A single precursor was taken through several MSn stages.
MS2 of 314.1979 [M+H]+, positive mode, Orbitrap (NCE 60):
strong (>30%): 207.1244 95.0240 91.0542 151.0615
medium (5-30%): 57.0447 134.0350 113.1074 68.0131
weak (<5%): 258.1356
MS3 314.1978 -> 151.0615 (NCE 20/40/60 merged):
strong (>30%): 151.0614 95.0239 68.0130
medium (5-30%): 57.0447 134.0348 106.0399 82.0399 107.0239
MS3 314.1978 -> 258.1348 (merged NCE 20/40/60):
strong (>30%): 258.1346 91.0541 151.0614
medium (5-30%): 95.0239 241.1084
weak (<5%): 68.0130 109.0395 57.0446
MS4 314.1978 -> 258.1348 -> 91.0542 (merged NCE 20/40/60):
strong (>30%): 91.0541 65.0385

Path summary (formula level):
C17H24N5O+ -(C11H17N)-> C6H7N4O+
C17H24N5O+ -(C4H8)-> C13H16N5O+ -(C6H9N5O)-> C7H7+
FORMULA	C17H23N5O
NAME	4-AMINO-N-BENZYL-2-[BUTYL(METHYL)AMINO]PYRIMIDINE-5-CARBOXAMIDE
SMILES	c1ccccc1CNC(=O)c1cnc(N(C)CCCC)nc1N
